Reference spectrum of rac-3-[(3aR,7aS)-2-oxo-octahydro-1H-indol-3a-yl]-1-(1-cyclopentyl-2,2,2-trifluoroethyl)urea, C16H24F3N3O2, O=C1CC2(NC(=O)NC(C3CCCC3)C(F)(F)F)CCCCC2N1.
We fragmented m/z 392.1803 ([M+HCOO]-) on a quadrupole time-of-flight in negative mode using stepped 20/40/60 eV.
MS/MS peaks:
Dominant at m/z 189.085 [C8H11F2N2O-] 209.090 [C8H12F3N2O-] 326.170 346.175 [C16H23F3N3O2-].
Intermediate at m/z 169.078 [C8H10FN2O-] 179.082 [C9H11N2O2-] 306.162 [C16H21FN3O2-] 392.180.
Minor at m/z 139.087 [C7H11N2O-] 286.156 [C16H20N3O2-].
Collision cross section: 186.4
